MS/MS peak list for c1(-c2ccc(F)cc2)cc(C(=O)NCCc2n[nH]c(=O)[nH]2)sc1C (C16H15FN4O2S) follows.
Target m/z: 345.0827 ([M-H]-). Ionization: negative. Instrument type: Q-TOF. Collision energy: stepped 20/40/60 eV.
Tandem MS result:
MZ:345.0831 I:100 assignment:C16H14FN4O2S-
MZ:153.0418 I:89 assignment:C5H5N4O2-
MZ:191.0335 I:21 assignment:C11H8FS-
MZ:190.0258 I:11 assignment:C11H7FS-
MZ:159.0609 I:5
MZ:110.0363 I:4 assignment:C4H4N3O-
MZ:98.0365 I:3 assignment:C3H4N3O-
Ion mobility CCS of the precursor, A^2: 179.6
